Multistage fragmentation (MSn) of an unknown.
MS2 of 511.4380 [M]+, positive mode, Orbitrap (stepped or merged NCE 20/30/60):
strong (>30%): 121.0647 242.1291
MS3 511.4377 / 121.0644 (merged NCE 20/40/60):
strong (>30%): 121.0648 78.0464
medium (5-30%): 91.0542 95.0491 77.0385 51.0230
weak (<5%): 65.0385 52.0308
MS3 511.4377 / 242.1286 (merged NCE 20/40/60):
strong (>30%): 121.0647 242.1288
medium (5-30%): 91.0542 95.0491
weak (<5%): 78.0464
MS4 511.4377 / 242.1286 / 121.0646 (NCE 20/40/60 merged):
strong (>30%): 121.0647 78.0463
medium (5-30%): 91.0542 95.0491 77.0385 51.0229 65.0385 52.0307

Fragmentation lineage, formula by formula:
C32H55N4O+, minus C24H46N4 gives C8H9O+
C32H55N4O+, minus C18H39N gives C14H16N3O+, minus C6H7N3 gives C8H9O+
FORMULA: C32H55N4O+
NAME: thonzonium
SMILES: c1cc(CN(CC[N+](C)(C)CCCCCCCCCCCCCCCC)c2ncccn2)ccc1OC
